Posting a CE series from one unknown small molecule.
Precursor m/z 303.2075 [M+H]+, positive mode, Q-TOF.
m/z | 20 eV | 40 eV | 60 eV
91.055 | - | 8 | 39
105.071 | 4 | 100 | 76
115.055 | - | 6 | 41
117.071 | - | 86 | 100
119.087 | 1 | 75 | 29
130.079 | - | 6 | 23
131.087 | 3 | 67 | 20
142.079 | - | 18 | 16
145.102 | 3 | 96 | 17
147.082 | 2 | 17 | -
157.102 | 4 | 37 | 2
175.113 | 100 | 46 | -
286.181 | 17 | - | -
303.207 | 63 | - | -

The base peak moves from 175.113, C12H15O+, at the lowest energy to 117.071, C9H9+, at the highest.
Q: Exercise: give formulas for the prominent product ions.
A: 286.181 C18H24NO2+, 175.113 C12H15O+, 157.102 C12H13+, 147.082 C10H11O+, 145.102 C11H13+, 142.079 C11H10+, 131.087 C10H11+, 130.079 C10H10+
Q: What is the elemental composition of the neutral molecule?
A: C18H26N2O2
Q: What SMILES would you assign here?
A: Cc1ccc(C2(C(=O)N3CCCC(N)C3)CCOCC2)cc1
